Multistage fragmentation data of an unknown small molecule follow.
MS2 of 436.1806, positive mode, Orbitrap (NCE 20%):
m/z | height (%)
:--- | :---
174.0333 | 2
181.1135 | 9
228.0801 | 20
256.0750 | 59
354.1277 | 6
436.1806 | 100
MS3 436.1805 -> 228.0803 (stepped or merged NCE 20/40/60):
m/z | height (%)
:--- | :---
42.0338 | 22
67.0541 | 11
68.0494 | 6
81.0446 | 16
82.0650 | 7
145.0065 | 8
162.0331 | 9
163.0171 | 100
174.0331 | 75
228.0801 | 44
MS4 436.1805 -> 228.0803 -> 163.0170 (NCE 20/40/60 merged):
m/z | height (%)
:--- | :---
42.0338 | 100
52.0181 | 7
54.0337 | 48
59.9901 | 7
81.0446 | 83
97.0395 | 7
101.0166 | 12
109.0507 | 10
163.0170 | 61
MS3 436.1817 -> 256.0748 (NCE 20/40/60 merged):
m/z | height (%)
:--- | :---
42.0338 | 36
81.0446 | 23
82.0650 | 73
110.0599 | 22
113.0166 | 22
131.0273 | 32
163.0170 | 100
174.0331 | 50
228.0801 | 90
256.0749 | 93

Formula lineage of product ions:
C20H27FN5O3S+ -(C11H13FN2O)-> C9H14N3O2S+
C20H27FN5O3S+ -(C10H13FN2)-> C10H14N3O3S+
1. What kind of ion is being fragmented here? [M+H]+
2. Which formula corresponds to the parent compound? C20H26FN5O3S
3. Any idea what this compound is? 1-(4-FLUOROPHENYL)-4-{1-[(1-METHYL-1H-IMIDAZOL-4-YL)SULFONYL]PIPERIDINE-4-CARBONYL}PIPERAZINE
4. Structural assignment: Cn1cnc(S(=O)(=O)N2CCC(C(=O)N3CCN(c4ccc(F)cc4)CC3)CC2)c1
